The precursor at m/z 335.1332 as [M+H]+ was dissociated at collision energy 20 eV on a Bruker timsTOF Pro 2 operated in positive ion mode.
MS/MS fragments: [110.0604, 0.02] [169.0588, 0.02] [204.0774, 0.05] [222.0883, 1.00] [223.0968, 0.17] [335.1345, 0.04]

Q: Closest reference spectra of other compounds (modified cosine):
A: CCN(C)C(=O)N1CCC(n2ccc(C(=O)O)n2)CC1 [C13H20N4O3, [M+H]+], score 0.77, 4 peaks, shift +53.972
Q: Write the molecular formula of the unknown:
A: C13H17F3N4O3
Q: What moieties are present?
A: carboxylic acid; urea; piperidine; pyrazole; trifluoromethyl
Q: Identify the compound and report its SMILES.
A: CN(CC(F)(F)F)C(=O)N1CCC(n2ccc(C(=O)O)n2)CC1
Q: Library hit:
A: 1-{1-[methyl(2,2,2-trifluoroethyl)carbamoyl]piperidin-4-yl}-1H-pyrazole-3-carboxylic acid
